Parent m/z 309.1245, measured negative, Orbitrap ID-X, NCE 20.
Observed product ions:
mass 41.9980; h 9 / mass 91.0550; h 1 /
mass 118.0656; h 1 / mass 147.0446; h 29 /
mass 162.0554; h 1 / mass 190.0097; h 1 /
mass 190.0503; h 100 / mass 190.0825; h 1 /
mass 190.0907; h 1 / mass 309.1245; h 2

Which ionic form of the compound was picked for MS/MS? [M-H]-
Which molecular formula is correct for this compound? C18H18N2O3
Motif-indicating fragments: 41.9980 = cyanate
What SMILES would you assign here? O=C(O)C(Cc1ccccc1)NC(=O)N1CCc2ccccc21
